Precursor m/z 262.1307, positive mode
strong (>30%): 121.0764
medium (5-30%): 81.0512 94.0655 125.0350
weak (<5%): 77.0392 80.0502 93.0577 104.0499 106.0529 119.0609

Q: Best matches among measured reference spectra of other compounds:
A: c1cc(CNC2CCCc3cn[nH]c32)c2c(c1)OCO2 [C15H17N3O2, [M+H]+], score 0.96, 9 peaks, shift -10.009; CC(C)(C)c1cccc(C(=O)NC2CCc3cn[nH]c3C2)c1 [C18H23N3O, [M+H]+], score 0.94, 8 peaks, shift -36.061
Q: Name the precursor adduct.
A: [M+H]+
Q: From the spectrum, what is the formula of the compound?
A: C12H15N5O2
Q: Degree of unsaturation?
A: 8
Q: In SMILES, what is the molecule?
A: Cn1cc(C(=O)NC2CCCc3cn[nH]c32)[nH]c1=O
Q: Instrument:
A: Bruker timsTOF Pro 2
Q: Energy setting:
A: 40 eV
Q: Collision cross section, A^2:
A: 158.9
